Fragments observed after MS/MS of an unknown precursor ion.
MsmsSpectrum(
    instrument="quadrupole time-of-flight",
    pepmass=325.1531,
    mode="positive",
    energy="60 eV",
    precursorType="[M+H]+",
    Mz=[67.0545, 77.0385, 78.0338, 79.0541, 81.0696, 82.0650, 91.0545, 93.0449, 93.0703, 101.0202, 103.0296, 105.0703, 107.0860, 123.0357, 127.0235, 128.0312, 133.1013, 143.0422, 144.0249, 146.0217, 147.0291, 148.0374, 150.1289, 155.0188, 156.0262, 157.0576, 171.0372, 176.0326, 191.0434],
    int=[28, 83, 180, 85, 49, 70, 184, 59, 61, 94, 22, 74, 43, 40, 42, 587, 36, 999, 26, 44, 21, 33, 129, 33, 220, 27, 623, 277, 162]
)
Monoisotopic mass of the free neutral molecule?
324.1449
Formula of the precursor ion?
C17H20F3N2O+
Lost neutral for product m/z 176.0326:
C10H15N
Q: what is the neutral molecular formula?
C17H19F3N2O
RDB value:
8
Structural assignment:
O=C(NC1CC2CC1C1CCCC21)c1ccc(C(F)(F)F)nc1
Record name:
N-{tricyclo[5.2.1.0,2,6]decan-8-yl}-6-(trifluoromethyl)pyridine-3-carboxamide
